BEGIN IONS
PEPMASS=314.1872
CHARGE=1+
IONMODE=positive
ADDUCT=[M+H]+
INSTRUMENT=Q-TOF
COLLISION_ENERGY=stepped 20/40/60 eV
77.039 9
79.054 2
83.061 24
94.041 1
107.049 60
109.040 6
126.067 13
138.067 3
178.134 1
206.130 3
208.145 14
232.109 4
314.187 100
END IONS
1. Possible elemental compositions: C11H23N9S (+0.7 ppm), C18H23N3O2 (+2.9 ppm), C13H24ClN7 (+5.6 ppm), C15H24F5N (-9.5 ppm); 26 CHNOPSFCl formulas within 10 ppm
2. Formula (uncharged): C18H23N3O2
3. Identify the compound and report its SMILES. Cn1nccc1C(=O)N(Cc1ccc(O)cc1)C1CCCCC1
4. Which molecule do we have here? N-cyclohexyl-N-[(4-hydroxyphenyl)methyl]-1-methyl-1H-pyrazole-5-carboxamide
